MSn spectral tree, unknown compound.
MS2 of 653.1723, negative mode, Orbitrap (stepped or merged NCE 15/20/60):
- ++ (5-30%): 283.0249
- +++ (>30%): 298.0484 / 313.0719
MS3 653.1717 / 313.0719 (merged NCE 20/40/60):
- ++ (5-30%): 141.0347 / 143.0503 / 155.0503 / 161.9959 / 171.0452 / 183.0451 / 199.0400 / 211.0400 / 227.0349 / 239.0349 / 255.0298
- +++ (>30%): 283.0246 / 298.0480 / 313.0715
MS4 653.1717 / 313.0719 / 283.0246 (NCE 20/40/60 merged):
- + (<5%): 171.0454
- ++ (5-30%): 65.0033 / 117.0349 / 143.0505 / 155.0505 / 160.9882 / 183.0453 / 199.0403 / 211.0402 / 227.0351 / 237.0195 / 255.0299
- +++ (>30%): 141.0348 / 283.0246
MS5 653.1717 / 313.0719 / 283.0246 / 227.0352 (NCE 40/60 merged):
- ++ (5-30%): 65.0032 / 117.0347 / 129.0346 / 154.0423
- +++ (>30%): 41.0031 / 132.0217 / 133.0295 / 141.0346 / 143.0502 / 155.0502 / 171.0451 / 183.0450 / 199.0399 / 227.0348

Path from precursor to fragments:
C29H33O17-, minus C12H20O11 gives C17H13O6-, minus C2H6 gives C15H7O6-, minus C2O2 gives C13H7O4-
1. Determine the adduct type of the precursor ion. [M+HCOO]-
2. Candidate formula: C28H32O15
3. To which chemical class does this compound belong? Isoflavonoids
4. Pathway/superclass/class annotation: Shikimates and Phenylpropanoids / Isoflavonoids
5. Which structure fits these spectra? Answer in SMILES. COc1ccc(-c2coc3cc(OC4OC(COC5OCC(O)C(O)C5O)C(O)C(O)C4O)c(OC)c(O)c3c2=O)cc1
6. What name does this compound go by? Kakkalide
